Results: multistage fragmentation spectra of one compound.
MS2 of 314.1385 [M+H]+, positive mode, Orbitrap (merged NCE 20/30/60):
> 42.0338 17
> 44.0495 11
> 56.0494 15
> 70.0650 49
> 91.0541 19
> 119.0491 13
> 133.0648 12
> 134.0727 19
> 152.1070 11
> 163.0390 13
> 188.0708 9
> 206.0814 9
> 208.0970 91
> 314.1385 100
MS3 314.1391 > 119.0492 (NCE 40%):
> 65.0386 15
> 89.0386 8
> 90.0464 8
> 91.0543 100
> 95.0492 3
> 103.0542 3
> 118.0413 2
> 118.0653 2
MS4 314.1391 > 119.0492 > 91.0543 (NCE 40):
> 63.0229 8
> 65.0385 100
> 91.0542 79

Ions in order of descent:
C18H20NO4+ -(C10H13NO3)-> C8H7O+ -(CO)-> C7H7+
FORMULA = C18H19NO4
SMILES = O=C(O)c1cccc(OCCN2CCOc3ccccc3C2)c1
